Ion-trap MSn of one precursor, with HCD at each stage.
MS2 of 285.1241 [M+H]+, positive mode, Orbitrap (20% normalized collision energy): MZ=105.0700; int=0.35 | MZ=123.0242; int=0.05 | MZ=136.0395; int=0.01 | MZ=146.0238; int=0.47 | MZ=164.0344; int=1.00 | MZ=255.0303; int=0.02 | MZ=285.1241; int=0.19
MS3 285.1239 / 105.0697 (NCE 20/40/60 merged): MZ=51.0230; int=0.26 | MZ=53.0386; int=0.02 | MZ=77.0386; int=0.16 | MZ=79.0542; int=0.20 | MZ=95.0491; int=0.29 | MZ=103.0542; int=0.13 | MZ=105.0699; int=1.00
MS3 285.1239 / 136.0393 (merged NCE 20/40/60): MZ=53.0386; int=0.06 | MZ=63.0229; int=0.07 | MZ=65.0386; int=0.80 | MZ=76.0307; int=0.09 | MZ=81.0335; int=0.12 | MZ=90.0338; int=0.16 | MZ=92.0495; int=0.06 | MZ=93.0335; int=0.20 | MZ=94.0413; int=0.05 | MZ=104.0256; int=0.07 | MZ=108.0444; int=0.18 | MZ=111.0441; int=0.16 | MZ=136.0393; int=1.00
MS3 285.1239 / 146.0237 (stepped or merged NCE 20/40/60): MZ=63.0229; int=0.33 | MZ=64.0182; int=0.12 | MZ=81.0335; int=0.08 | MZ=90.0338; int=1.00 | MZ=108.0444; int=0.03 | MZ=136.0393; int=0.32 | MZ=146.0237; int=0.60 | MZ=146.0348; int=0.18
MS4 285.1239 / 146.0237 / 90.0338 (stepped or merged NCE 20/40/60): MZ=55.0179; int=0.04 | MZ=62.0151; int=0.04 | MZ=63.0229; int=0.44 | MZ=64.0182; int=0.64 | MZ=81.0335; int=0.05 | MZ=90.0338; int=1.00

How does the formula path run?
C16H17N2O3+, minus C8H8N2O3 gives C8H9+
C16H17N2O3+, minus C9H11NO gives C7H6NO2+
C16H17N2O3+, minus C8H13NO gives C8H4NO2+, minus C2O2 gives C6H4N+
Question: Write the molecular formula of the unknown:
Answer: C16H16N2O3
Question: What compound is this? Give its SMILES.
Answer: O=C(NO)c1cccc(C(=O)NCCc2ccccc2)c1
